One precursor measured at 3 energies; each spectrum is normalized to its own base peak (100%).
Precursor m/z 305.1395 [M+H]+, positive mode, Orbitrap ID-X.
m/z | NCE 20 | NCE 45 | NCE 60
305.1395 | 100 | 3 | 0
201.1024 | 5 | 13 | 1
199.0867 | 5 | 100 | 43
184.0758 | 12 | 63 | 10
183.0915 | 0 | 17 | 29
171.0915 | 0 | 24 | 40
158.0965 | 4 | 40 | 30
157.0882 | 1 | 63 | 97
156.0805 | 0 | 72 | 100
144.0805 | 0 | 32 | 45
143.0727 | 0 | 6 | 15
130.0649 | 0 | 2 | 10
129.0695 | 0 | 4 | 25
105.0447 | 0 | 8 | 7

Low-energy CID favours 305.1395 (C18H17N4O+), whereas high-energy CID favours 156.0805 (C11H10N+).
{"formula": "C18H16N4O", "smiles": "Cc1ccc2nc(C)c(C(=O)NN=Cc3cccnc3)cc2c1"}
